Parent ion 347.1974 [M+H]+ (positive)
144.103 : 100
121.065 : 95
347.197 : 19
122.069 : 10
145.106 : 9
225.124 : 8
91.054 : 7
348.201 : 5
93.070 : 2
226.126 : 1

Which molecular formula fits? C19H26N2O4. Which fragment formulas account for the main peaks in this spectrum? 225.124 C11H17N2O3+; 144.103 C7H14NO2+; 121.065 C8H9O+. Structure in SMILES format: COc1ccccc1COCC(O)CN1CCCC1c1cc(C)no1. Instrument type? Bruker timsTOF Pro 2. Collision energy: 20 eV. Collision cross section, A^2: 176.0.
